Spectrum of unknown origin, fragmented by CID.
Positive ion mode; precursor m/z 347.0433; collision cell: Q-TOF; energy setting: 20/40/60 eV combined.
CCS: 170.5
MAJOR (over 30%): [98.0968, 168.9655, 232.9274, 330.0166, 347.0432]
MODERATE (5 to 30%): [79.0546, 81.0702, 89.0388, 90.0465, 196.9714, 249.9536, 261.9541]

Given [M+H]+, one obtains M = 347.0433 - 1.0073 = 346.0360 Da.
The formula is C13H19BrN2O2S (+2.8 ppm, RDBE 5).
Fragment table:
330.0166 C13H17BrNO2S+, loss of ammonia (H3N)
249.9536 C7H9BrNO2S+, loss of C6H11N
232.9274 C7H6BrO2S+, loss of C6H14N2
168.9655 C7H6Br+, loss of C6H14N2O2S
98.0968 C6H12N+, loss of C7H8BrNO2S
90.0465 C7H6+, loss of C6H14BrN2O2S
81.0702 C6H9+, loss of C7H11BrN2O2S
Candidate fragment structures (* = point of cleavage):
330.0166 *C1CCCCC1NS(=O)(=O)c1ccc(C)cc1Br
249.9536 *NS(=O)(=O)c1ccc(C)cc1Br
232.9274 *S(=O)(=O)c1ccc(C)cc1Br
168.9655 *c1ccc(C)cc1Br
These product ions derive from Cc1ccc(S(=O)(=O)NC2CCCCC2N)c(Br)c1, molecular formula C13H19BrN2O2S.
